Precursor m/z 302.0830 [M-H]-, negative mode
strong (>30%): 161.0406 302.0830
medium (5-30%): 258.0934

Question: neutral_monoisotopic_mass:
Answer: 303.0907
Question: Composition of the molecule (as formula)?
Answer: C16H14FNO4
Question: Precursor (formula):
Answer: C16H13FNO4-
Question: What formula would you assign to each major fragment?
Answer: 258.0934 C15H13FNO2-; 161.0406 C10H6FO-
Question: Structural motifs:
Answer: carboxylic acid, amide, benzene ring, furan, aryl fluoride
Question: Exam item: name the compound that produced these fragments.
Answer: 2-cyclopropyl-2-{[5-(4-fluorophenyl)furan-2-yl]formamido}acetic acid
Question: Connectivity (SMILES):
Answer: O=C(NC(C(=O)O)C1CC1)c1ccc(-c2ccc(F)cc2)o1
Question: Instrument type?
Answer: Bruker timsTOF Pro 2
Question: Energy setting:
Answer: 20 eV
Question: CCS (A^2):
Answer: 239.5
